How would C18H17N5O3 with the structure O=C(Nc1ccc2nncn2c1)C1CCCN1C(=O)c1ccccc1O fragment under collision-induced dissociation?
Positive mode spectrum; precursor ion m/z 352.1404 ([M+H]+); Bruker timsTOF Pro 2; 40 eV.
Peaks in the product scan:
70.0661  0.03 / 108.0566  0.05 / 135.0673  1.00 / 163.0625  0.08 / 232.1202  0.94
CCS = 189.0
